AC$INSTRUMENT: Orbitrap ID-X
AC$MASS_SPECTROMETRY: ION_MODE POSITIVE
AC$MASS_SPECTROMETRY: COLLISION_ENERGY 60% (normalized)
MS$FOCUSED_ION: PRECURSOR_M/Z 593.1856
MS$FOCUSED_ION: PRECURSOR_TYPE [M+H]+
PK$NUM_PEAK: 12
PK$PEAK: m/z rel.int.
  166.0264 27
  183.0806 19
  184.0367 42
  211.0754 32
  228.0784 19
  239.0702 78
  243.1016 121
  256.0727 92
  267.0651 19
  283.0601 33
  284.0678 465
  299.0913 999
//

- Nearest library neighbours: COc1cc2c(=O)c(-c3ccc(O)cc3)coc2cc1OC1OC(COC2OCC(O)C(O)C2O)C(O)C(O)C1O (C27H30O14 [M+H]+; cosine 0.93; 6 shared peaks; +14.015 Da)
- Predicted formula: C28H32O14
- What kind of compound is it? Isoflavonoid O-glycosides
- NPClassifier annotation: Shikimates and Phenylpropanoids / Isoflavonoids / Isoflavones
- Putative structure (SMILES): C1(Oc2cc3occ(-c4ccc(OC)cc4)c(=O)c3cc2OC)OC(COC2OCC(O)(CO)C2O)C(O)C(O)C1O
- Most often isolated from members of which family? Rutaceae
